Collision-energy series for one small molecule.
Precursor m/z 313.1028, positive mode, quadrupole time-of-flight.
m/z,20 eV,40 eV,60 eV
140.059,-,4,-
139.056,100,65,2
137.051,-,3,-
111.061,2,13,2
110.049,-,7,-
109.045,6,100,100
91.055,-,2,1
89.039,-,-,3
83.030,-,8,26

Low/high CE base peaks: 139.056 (C8H8FO+) / 109.045 (C7H6F+).
1. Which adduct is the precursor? [M+H]+
2. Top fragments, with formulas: 139.056 C8H8FO+; 111.061 C7H8F+; 109.045 C7H6F+; 83.030 C5H4F+
3. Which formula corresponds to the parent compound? C14H17FN2O3S
4. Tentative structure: C=CCNC(=O)NC(=O)CSCc1cc(F)ccc1OC
